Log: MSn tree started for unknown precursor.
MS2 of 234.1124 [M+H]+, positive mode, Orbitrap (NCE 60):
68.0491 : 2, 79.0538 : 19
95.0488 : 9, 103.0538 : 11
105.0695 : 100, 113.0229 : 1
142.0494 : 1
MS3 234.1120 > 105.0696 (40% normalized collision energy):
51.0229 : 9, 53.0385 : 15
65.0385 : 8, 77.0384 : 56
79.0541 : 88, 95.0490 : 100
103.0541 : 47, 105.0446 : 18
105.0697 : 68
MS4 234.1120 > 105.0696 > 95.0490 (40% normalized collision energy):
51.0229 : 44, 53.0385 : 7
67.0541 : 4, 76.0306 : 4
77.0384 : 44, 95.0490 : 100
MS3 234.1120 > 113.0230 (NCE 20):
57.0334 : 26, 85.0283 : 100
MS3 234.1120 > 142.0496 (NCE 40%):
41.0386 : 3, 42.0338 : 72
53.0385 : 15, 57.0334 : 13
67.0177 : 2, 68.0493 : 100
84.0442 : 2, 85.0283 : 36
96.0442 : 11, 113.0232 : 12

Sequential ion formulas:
C13H16NO3+ -(C5H7NO3)-> C8H9+
C13H16NO3+ -(C8H11N)-> C5H5O3+
C13H16NO3+ -(C7H8)-> C6H8NO3+
Identify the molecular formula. C13H15NO3
Give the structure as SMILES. Cc1ccc(CN2CC(C(=O)O)CC2=O)cc1
